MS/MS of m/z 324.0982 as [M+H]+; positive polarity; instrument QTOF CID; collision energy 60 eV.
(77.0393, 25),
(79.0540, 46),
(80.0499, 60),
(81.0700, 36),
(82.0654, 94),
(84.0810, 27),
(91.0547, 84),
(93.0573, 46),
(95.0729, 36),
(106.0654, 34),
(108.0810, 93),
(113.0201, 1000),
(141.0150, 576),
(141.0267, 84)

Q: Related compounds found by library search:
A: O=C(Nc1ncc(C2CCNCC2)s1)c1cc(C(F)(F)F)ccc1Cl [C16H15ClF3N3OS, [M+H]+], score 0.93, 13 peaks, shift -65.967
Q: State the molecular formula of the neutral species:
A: C15H15F2N3OS
Q: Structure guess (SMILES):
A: c1(NC(=O)c2cc(F)cc(F)c2)ncc(C2CCNCC2)s1
